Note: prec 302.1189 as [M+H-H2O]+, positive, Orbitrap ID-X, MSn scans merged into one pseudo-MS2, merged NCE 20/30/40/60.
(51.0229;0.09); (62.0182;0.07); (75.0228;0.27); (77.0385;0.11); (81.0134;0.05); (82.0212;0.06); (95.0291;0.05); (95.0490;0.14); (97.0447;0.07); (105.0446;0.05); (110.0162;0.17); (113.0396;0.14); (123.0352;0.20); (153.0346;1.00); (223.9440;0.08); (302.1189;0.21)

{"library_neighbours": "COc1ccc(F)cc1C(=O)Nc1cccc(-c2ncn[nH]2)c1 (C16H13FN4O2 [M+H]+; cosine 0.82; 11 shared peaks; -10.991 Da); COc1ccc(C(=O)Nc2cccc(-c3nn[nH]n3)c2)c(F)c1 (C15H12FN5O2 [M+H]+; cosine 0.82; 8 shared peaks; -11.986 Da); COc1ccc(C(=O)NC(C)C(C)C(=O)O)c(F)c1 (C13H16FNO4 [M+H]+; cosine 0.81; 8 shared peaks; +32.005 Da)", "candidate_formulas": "C8H20F2N5O4P (+0.3 ppm), C17H18FNO4 (+0.6 ppm), C11H22N5O2PS (-3.1 ppm), C12H19ClFN5O2 (+3.3 ppm); 22 CHNOPSFCl formulas within 5 ppm", "formula": "C17H18FNO4", "precursor_ion": "C17H17FNO3+", "groups": "amide, alcohol, methoxy, benzene ring, furan, aryl fluoride", "smiles": "COc1ccc(C(=O)NCC2(O)CCCc3occc32)cc1F"}
